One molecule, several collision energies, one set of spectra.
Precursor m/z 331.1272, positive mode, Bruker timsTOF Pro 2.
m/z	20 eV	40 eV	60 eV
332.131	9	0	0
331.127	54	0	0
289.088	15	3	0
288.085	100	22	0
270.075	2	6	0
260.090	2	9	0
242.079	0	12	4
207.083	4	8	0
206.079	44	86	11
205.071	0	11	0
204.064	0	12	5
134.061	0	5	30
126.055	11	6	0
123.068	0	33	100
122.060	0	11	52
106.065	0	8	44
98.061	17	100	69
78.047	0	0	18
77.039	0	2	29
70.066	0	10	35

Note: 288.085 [C13H13F3NO3+] is the top peak at low CE, replaced by 123.068 [C7H9NO+] once the energy is high.
ADDUCT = [M+H]+
FRAGMENTS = 288.085 C13H13F3NO3+, 242.079 C12H11F3NO+, 206.079 C9H11F3NO+, 205.071 C9H10F3NO+, 204.064 C9H9F3NO+, 126.055 C6H8NO2+, 123.068 C7H9NO+, 122.060 C7H8NO+
FORMULA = C15H17F3N2O3
NAME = 1-methyl-N-[4-methyl-2-(2,2,2-trifluoroethoxy)phenyl]-5-oxopyrrolidine-3-carboxamide
SMILES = Cc1ccc(NC(=O)C2CC(=O)N(C)C2)c(OCC(F)(F)F)c1
